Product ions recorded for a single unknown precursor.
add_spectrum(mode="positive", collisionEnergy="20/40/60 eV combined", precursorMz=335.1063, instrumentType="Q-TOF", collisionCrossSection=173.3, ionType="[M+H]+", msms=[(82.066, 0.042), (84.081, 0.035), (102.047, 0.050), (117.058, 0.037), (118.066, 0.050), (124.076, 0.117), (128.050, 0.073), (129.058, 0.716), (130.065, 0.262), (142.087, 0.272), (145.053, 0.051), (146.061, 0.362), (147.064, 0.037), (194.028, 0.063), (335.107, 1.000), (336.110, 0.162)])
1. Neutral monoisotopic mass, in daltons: 334.0987
2. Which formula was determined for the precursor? C16H19N2O4S+
3. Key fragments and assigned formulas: 194.028 C9H8NO2S+, 142.087 C7H12NO2+, 129.058 C9H7N+, 128.050 C9H6N+, 124.076 C7H10NO+, 84.081 C5H10N+, 82.066 C5H8N+
4. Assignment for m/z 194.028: C9H8NO2S+
5. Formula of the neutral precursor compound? C16H18N2O4S
6. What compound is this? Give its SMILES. O=C(O)CC1CCCCN1S(=O)(=O)c1cccc2cnccc12
